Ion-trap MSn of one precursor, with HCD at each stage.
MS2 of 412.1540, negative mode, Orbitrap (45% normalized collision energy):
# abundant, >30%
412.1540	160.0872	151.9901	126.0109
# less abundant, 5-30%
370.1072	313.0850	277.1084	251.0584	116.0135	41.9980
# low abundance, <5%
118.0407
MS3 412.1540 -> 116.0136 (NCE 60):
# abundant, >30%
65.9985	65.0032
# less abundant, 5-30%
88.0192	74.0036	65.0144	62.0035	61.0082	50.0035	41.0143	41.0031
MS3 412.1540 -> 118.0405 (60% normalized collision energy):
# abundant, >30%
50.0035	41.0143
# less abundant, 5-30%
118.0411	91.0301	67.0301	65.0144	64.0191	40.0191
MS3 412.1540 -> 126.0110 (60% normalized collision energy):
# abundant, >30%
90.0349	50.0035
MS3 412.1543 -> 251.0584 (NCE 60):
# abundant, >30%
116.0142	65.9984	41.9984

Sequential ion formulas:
C21H23ClN5O2- -(C14H21ClN4O)-> C7H2NO-
C21H23ClN5O2- -(C15H19ClN2O2)-> C6H4N3-
C21H23ClN5O2- -(C15H18N4O2)-> C6H5ClN-
C21H23ClN5O2- -(C9H11N3)-> C12H12ClN2O2-
adduct	[M-H]-
formula	C21H24ClN5O2
name	N-{3-chloro-4-[(2-methylpropyl)carbamoyl]phenyl}-1-(propan-2-yl)-1H-pyrazolo[3,4-b]pyridine-5-carboxamide
smiles	CC(C)CNC(=O)c1ccc(NC(=O)c2cnc3c(cnn3C(C)C)c2)cc1Cl
